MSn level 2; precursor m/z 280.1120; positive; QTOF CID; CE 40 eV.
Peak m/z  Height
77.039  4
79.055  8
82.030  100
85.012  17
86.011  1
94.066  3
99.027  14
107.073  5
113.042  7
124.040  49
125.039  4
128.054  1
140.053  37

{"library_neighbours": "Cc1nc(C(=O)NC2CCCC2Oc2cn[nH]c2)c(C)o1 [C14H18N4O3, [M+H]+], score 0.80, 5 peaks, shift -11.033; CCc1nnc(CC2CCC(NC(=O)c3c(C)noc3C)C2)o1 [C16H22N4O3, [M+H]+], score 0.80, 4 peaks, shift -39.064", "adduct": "[M+H]+", "formula": "C13H17N3O2S", "smiles": "Cc1noc(C)c1C(=O)NCc1nc(C(C)C)cs1"}
